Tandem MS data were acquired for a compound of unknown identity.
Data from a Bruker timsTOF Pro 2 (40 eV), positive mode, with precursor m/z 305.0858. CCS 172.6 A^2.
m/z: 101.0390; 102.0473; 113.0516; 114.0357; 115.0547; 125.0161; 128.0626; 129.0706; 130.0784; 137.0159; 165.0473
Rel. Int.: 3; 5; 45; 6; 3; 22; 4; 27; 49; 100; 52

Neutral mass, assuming [M+H]+: 305.0858 - 1.0073 = 304.0785 Da.
Formula: C16H14ClFN2O, +2.2 ppm, RDBE 10 (one of 59 candidates at 10 ppm).
Identify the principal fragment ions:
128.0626 C10H8+, loss of C6H7ClFN2O
115.0547 C9H7+, loss of C7H8ClFN2O
113.0516 C5H6FN2+, loss of C11H9ClO
Identified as O=C(Nc1ccncc1F)C1(c2ccc(Cl)cc2)CCC1 (molecular formula C16H14ClFN2O).
